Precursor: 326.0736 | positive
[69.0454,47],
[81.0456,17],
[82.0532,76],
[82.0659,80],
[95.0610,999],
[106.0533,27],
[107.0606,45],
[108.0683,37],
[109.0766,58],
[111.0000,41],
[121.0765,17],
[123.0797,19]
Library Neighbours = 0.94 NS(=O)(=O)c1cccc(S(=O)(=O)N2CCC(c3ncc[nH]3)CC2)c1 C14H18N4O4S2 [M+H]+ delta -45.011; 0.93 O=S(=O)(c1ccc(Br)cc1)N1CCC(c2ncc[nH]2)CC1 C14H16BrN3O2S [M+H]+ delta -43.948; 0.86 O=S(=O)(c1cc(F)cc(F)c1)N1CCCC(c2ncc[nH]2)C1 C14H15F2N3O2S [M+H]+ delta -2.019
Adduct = [M+H]+
Neutral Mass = 325.0652
Formula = C14H16ClN3O2S
Fragments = 95.0610 C5H7N2+; 82.0659 C5H8N+; 82.0532 C4H6N2+
Smiles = O=S(=O)(c1cccc(Cl)c1)N1CCC(c2ncc[nH]2)CC1
Instrument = Bruker timsTOF Pro 2
Collision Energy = 60 eV
Ccs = 173.5
